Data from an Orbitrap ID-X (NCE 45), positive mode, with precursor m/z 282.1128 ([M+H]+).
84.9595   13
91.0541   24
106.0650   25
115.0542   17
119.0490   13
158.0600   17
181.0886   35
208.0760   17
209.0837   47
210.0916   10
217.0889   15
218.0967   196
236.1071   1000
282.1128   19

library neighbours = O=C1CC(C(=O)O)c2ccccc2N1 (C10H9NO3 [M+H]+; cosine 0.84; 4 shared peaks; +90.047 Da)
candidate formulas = C17H15NO3 (+1.2 ppm), C5H15F4N7S (+3.4 ppm), C11H16N5O2P (+4.8 ppm); 15 CHNOPSFCl formulas within 5 ppm
formula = C17H15NO3
fragments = 236.1071 C16H14NO+; 218.0967 C16H12N+; 209.0837 C14H11NO+
diagnostic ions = 91.0541 = benzyl/tropylium
smiles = CC(C(=O)O)c1ccc(N2Cc3ccccc3C2=O)cc1
name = indoprofen
